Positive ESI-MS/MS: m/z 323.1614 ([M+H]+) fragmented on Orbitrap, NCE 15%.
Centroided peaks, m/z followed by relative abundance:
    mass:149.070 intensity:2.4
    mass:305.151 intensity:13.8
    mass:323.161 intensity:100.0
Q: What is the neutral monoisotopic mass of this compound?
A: 322.1542
Q: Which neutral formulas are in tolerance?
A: C9H19F5N6O (+0.2 ppm), C17H18N6O (-0.3 ppm), C16H22N2O5 (+3.9 ppm); 20 CHNOPSFCl formulas within 5 ppm
Q: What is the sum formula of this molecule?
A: C17H18N6O
Q: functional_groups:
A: amide; pyridine; pyrimidine
Q: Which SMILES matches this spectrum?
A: c1(C(=O)NCCNc2cc(-n3cccc3)nc(C)n2)ccccn1
